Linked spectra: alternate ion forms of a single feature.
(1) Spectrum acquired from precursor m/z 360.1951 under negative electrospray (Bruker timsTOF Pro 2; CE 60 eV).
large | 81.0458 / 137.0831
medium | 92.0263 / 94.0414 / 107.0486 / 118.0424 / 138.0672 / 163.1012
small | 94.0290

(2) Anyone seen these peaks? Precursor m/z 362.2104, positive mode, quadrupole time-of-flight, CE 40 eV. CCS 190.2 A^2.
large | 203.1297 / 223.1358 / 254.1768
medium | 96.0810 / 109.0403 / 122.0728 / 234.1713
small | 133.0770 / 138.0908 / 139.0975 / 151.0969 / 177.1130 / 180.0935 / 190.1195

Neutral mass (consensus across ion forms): 361.2024 from 360.1951 as [M-H]-; 361.2031 from 362.2104 as [M+H]+
1. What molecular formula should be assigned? C17H24FN7O
2. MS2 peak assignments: from the [M-H]- precursor, 138.0672 C6H8N3O-, 137.0831 C6H9N4-, 94.0414 C4H4N3-, 81.0458 C4H5N2-
3. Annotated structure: Cc1nc(C(=O)N(C)CC2CC(F)CN2c2ccnc(N(C)C)n2)c[nH]1
